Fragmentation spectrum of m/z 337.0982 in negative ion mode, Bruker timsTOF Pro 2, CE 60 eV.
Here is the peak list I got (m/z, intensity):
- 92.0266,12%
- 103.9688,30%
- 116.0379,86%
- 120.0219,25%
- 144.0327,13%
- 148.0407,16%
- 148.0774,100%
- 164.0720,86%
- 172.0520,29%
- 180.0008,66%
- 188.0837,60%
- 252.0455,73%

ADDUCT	[M-H]-
FORMULA	C14H18N4O4S
NAME	N,N-dimethyl-4-[(5-propyl-1,3,4-oxadiazol-2-yl)sulfamoyl]benzamide
SMILES	CCCc1nnc(NS(=O)(=O)c2ccc(C(=O)N(C)C)cc2)o1
